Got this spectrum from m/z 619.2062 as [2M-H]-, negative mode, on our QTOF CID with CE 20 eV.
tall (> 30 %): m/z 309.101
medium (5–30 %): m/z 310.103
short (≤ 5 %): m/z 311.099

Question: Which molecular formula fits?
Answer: C15H19ClN2O3
Question: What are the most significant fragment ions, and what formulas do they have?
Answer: 309.101 C15H18ClN2O3-
Question: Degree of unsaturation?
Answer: 7
